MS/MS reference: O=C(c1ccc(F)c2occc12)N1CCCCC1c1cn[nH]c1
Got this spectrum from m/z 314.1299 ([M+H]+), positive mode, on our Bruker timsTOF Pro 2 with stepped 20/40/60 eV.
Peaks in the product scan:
107.030 126 "C7H4F+" / 135.025 238 "C8H4FO+" / 135.092 76 "C8H11N2+" / 163.020 999 "C9H4FO2+" / 246.093 61 "C14H13FNO2+"
